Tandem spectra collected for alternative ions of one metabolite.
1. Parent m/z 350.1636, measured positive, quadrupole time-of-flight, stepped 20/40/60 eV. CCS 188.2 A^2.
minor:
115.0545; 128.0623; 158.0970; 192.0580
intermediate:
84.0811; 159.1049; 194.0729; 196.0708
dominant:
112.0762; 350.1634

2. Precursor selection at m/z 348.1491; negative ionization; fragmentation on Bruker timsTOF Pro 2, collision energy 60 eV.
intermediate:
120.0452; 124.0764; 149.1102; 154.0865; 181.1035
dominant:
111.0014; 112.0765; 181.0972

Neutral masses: 349.1563 from 350.1636 as [M+H]+; 349.1564 from 348.1491 as [M-H]-.
1. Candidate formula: C18H24ClN3O2
2. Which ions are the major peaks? from the [M-H]- precursor, 181.0972 C9H13N2O2-; 154.0865 C8H12NO2-; 124.0764 C7H10NO-; 112.0765 C6H10NO-; 111.0014 C6H4Cl-
3. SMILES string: c1(C2C(NC(=O)C3CCCC(=O)N3C)CCN2C)ccc(Cl)cc1
4. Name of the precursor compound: rac-N-[(2R,3S)-2-(4-chlorophenyl)-1-methylpyrrolidin-3-yl]-1-methyl-6-oxopiperidine-2-carboxamide
